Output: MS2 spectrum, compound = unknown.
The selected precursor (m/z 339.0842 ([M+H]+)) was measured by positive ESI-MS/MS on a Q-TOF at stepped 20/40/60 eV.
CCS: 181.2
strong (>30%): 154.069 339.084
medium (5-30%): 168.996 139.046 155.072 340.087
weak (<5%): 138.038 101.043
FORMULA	C15H18N2O3S2
SMILES	CCc1nc(CCNC(=O)c2ccc(C(=O)OC)s2)sc1C
NAME	methyl 5-{[2-(4-ethyl-5-methyl-1,3-thiazol-2-yl)ethyl]carbamoyl}thiophene-2-carboxylate
